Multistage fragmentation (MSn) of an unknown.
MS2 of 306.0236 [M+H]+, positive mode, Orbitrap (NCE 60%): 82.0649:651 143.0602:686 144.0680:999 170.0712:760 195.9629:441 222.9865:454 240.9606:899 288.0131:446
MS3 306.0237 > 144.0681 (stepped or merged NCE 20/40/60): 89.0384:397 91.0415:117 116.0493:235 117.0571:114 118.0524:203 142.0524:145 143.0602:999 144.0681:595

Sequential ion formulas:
C13H13BrN3O+ -(C4H5BrNO)-> C9H8N2+
Q: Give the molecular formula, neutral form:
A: C13H12BrN3O
Q: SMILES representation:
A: Brc1c2n(c3cccnc13)CCN(C1CC1)C2=O
